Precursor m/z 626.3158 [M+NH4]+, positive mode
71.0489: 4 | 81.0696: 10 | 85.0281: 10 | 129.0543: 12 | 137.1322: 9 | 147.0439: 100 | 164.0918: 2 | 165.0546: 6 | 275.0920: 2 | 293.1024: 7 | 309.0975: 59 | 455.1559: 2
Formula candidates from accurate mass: C25H46Cl2F4N6S (+0.3 ppm), C31H44O12 (-2.1 ppm), C43H41ClO (-4.3 ppm); 268 CHNOPSFCl formulas within 5 ppm. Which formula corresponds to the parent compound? C31H44O12. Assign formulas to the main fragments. 309.0975 C15H17O7+, 147.0439 C9H7O2+, 129.0543 C6H9O3+. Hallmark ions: 147.0439 = coumaroyl acylium. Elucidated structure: CC(C)=CCCC(C)=CCOC1OC(CO)C(OC(=O)C=Cc2ccc(O)cc2)C(OC2OC(C)C(O)C(O)C2O)C1O. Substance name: ligurobustoside C. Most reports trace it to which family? Oleaceae. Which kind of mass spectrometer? Orbitrap ID-X. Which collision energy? NCE 20%.
